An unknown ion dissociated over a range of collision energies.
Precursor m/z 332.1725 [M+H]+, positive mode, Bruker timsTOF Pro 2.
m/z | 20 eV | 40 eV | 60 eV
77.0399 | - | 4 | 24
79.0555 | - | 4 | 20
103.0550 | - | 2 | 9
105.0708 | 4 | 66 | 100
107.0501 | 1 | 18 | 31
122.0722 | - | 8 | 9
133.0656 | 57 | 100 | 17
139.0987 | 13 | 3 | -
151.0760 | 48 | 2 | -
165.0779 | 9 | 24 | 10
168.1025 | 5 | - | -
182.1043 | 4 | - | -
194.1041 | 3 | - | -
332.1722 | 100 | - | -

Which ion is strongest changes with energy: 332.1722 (C16H22N5O3+) at the low end, 105.0708 (C8H9+) at the high end.
1. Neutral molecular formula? C16H21N5O3
2. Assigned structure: O=C(NCc1ccccc1OCCO)NC1CCc2ncnn2C1
